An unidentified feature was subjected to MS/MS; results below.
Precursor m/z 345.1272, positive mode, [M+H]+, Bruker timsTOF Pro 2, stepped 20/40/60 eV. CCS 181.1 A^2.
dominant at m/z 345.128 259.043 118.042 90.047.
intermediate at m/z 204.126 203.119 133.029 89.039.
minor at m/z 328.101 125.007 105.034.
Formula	C18H20N2O3S
Rdbe	10
Smiles	N1(C(=O)c2cccc(CS(=O)(=O)c3ccccc3)c2)CCC(N)C1
